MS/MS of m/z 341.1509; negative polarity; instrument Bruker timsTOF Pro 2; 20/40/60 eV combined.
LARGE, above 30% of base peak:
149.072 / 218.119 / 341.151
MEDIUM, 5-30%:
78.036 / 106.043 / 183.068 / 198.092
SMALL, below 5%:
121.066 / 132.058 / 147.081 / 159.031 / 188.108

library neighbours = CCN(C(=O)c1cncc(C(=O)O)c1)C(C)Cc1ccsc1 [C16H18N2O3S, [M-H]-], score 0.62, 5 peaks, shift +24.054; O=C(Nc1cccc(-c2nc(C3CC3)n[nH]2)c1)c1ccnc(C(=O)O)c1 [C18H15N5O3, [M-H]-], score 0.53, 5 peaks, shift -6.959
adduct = [M-H]-
formula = C19H22N2O4
smiles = CCN(C(=O)c1cccc(C(=O)O)n1)C(C)Cc1ccc(OC)cc1
